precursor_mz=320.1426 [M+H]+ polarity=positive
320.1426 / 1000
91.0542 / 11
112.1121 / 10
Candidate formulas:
C16H21N3O2S (-0.4 ppm), C15H23ClFNO3 (+0.9 ppm), C11H22ClN7S (+2.3 ppm), C13H19F2N3O4 (+3.0 ppm), C9H18FN9OS (+4.4 ppm); 23 CHNOPSFCl formulas within 5 ppm
Best-fit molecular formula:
C16H21N3O2S
Contained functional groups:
ketone; methoxy; thioether; benzene ring
Suggested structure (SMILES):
COc1ccccc1-c1nnc(SCC(=O)C(C)(C)C)n1C
MS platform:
Orbitrap ID-X
CE:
20% (normalized)
